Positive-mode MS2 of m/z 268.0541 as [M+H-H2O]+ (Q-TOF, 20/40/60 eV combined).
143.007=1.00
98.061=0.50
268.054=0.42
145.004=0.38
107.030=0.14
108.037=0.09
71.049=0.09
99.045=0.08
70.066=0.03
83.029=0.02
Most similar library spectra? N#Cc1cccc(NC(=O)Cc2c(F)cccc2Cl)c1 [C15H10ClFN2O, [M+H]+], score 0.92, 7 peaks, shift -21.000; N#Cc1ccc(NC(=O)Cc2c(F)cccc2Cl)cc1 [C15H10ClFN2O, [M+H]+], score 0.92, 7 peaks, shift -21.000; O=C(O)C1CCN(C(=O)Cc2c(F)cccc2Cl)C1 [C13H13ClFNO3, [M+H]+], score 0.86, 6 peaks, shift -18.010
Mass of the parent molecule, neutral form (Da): 285.0568
Top-ranked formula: C13H13ClFNO3
SMILES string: Fc1ccc(CC(=O)NC2CC(C(=O)O)C2)c(Cl)c1
